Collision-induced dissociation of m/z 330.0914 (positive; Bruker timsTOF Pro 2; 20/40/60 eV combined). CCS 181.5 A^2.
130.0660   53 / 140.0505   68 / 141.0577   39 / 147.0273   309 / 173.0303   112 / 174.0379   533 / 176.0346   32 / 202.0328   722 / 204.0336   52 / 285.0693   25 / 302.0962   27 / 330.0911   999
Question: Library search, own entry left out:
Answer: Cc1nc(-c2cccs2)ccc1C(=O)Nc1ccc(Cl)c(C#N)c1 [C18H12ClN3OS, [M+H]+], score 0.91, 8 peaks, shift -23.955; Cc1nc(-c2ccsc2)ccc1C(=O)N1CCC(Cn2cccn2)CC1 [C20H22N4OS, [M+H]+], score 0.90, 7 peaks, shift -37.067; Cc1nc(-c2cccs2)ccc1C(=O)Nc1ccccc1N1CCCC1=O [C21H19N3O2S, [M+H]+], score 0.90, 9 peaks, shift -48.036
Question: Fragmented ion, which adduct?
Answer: [M+H]+
Question: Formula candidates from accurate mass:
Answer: C16H15N3O3S (+2.2 ppm), C8H16F5N3O3S (+2.6 ppm), C11H15F4N3O2S (+6.1 ppm), C15H18Cl2FN3 (-6.3 ppm), C18H16ClNO3 (+6.8 ppm); 71 CHNOPSFCl formulas within 10 ppm
Question: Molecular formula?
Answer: C16H15N3O3S
Question: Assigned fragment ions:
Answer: 202.0328 C11H8NOS+; 174.0379 C10H8NS+; 173.0303 C10H7NS+
Question: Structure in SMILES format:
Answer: Cc1nc(-c2cccs2)ccc1C(=O)NC1CCC(=O)NC1=O
